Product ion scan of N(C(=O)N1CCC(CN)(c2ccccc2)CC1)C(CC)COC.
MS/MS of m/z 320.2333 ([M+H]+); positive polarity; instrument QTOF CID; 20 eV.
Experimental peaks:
320.234 82 [C18H30N3O2+]; 303.207 7 [C18H27N2O2+]; 288.208 6 [C17H26N3O+]; 217.134 90 [C13H17N2O+]; 200.108 6 [C13H14NO+]; 191.155 36 [C12H19N2+]; 174.129 100 [C12H16N+]; 157.101 8 [C12H13+];
129.071 3 [C10H9+]; 104.107 3 [C5H14NO+]
